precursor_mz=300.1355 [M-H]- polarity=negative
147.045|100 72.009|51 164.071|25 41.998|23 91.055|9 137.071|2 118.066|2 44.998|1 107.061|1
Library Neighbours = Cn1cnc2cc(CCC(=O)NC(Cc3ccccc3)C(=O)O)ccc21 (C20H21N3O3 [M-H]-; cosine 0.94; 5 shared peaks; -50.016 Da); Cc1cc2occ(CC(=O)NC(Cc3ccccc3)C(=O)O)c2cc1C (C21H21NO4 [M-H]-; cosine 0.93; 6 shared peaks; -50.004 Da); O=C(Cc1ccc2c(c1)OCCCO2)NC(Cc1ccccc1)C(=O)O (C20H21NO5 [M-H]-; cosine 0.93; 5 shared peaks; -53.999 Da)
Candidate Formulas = C16H19N3O3 (+0.4 ppm), C9H25ClN5O2P (-2.2 ppm), C13H23ClF3NO (+2.5 ppm), C10H25Cl2N5O (-2.8 ppm), C11H20ClN7O (+3.3 ppm); 15 CHNOPSFCl formulas within 5 ppm
Formula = C16H19N3O3
Smiles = Cc1n[nH]c(C)c1CC(=O)NC(Cc1ccccc1)C(=O)O
Instrument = Orbitrap ID-X
Collision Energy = NCE 60
